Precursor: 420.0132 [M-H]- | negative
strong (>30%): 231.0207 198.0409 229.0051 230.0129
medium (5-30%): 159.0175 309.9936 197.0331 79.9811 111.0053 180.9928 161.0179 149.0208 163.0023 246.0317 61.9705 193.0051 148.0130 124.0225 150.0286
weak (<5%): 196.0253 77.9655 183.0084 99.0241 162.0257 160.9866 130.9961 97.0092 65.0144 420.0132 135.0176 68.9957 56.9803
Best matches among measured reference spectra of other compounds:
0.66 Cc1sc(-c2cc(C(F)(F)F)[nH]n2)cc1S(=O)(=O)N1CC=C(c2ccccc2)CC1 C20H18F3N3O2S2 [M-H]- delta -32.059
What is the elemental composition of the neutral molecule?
C15H14F3N3O2S3
Determine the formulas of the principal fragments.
309.9936 C9H7F3N3O2S2-, 231.0207 C9H6F3N2S-, 229.0051 C9H4F3N2S-, 161.0179 C8H5N2S-, 79.9811 H2NO2S-
Structure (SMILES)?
Cc1sc(-c2cc(C(F)(F)F)[nH]n2)cc1S(=O)(=O)NCCc1cccs1
Best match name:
2-METHYL-N-[2-(THIOPHEN-2-YL)ETHYL]-5-[5-(TRIFLUOROMETHYL)-1H-PYRAZOL-3-YL]THIOPHENE-3-SULFONAMIDE
Which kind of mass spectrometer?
Orbitrap ID-X, MSn scans merged into one pseudo-MS2
Which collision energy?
merged NCE 20/40/45/60
